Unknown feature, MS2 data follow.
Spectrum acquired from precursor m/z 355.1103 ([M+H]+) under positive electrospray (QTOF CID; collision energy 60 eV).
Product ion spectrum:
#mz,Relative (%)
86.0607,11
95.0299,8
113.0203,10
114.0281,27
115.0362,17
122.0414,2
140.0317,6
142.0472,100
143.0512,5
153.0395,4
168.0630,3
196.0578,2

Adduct [M+H]+ -> M = 355.1103 - 1.0073 = 354.1030 Da
Mass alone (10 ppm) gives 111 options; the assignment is C16H16F2N2O5, error +0.8 ppm, RDBE 9.
Fragment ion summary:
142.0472 C7H6F2N+, loss of C9H11NO5
115.0362 C6H5F2+, loss of C10H12N2O5
114.0281 C6H4F2+, loss of C10H13N2O5
113.0203 C6H3F2+, loss of C10H14N2O5
86.0607 C4H8NO+, loss of C12H9F2NO4
Observed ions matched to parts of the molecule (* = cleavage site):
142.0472 *CN(*)c1cc(F)cc(F)c1
115.0362 *c1cc(F)cc(F)c1
114.0281 *c1cc(F)cc(F)c1
113.0203 *c1cc(F)cc(F)c1
Pretty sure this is O=C(O)C1CN(C(=O)C2CC(=O)N(c3cc(F)cc(F)c3)C2)CCO1 - formula checks out as C16H16F2N2O5.
